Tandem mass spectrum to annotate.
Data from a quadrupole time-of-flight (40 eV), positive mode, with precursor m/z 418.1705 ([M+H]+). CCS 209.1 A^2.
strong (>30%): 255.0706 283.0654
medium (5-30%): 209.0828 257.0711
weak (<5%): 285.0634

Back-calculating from [M+H]+, 418.1705 - 1.0073 yields a neutral mass of 417.1632 Da.
Formula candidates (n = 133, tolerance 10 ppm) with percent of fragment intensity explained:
C16H29F2NO7S -0.1 ppm, 98%
C18H18F3N9 -1.2 ppm, 100%
C24H29Cl2NO +1.4 ppm, 98%
C23H23N5OS +2.1 ppm, 100%
C19H31NO5S2 -2.7 ppm, 100%
C23H23N5OS and C18H18F3N9 explain the fragments about equally well. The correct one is C23H23N5OS (+2.1 ppm, RDBE 15).
Top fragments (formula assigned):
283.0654 C14H11N4OS+, loss of C9H13N
255.0706 C13H11N4S+, loss of C10H13NO
209.0828 C12H9N4+, loss of C11H15NOS
Structural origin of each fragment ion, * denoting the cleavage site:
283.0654 *C(=O)CSc1nc(C)nc2c1cnn2-c1ccccc1
255.0706 *CSc1nc(C)nc2c1cnn2-c1ccccc1
209.0828 *c1nc(C)nc2c1cnn2-c1ccccc1
Candidate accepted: c1ccccc1-n1ncc2c(SCC(=O)Nc3c(C)cc(C)cc3C)nc(C)nc21, C23H23N5OS.
